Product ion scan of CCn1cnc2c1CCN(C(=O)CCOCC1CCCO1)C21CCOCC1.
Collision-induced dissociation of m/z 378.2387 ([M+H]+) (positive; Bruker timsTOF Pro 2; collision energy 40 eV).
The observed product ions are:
120.0815|6(C8H10N+)  132.0818|5(C9H10N+)  147.0925|10(C9H11N2+)  159.0922|4(C10H11N2+)  160.0998|4(C10H12N2+)  163.1237|11(C10H15N2+)  175.1236|70(C11H15N2+)  187.1239|41(C12H15N2+)  192.1504|14(C11H18N3+)  204.1506|10(C12H18N3+)  205.1368|11(C12H17N2O+)  222.1609|4(C12H20N3O+)  246.1609|4(C14H20N3O+)  348.2293|100(C19H30N3O3+)  360.2300|30(C20H30N3O3+)  378.2407|26(C20H32N3O4+)
CCS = 188.3
